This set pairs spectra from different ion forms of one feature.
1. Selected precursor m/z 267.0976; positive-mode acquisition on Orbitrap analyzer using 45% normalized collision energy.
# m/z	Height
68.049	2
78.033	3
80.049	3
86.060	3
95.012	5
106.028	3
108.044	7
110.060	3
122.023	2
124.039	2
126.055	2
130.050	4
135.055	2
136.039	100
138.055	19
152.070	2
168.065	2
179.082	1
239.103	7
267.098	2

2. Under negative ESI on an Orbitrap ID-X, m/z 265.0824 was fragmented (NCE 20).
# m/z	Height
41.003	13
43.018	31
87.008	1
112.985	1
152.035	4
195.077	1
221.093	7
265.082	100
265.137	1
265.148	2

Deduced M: 266.0903 from 267.0976 as [M+H]+; 266.0897 from 265.0824 as [M-H]-.
{"formula": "C12H14N2O5", "fragments": "from the [M-H]- precursor, 221.093 C11H13N2O3-; 43.018 C2H3O-; 41.003 C2HO-", "smiles": "COc1ccc(C(=O)N2CCOC(C(=O)O)C2)cn1"}
